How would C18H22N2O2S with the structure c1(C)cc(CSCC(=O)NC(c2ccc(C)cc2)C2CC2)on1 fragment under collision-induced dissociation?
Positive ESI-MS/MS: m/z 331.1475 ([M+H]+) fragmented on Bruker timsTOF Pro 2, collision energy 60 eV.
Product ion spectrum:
{"mz": [162.1284, 145.1017, 143.0855, 133.0891, 132.0813, 130.0780, 129.0700, 128.0625, 120.0809, 118.0656, 117.0701, 115.0544, 105.0701, 103.0545, 97.0519, 96.0446, 93.0702, 91.0542, 79.0542, 77.0384],
 "I": [5, 13, 5, 28, 10, 36, 22, 11, 11, 12, 17, 20, 100, 8, 7, 20, 7, 15, 11, 10],
 "label": ["C11H16N+", "C11H13+", "C11H11+", "C9H11N+", "C9H10N+", "C10H10+", "C10H9+", "C10H8+", "C8H10N+", "C8H8N+", "C9H9+", "C9H7+", "C8H9+", "C8H7+", "C5H7NO+", "C5H6NO+", "C7H9+", "C7H7+", "C6H7+", "C6H5+"]}
